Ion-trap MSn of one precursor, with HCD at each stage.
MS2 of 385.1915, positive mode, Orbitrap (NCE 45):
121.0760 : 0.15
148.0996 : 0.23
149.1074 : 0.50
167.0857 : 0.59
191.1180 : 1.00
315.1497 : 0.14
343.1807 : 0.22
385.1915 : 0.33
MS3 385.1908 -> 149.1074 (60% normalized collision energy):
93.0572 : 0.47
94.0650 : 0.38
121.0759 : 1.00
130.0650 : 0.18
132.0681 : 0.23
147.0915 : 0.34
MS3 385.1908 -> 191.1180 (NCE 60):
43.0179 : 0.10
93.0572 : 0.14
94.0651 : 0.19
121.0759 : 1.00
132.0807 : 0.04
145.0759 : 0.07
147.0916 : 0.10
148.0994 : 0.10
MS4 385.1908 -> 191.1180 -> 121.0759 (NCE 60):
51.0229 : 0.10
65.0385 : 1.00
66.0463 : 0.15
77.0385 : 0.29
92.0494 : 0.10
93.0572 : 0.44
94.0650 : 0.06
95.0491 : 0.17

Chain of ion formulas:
C25H25N2O2+ -(C16H12O2)-> C9H13N2+
C25H25N2O2+ -(C14H10O)-> C11H15N2O+ -(C4H6O)-> C7H9N2+
1. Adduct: [M+H]+
2. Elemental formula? C25H24N2O2
3. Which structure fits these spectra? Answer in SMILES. c1cccc(-c2ccc(CC(=O)Nc3ccc4c(c3)CCCN4C(C)=O)cc2)c1
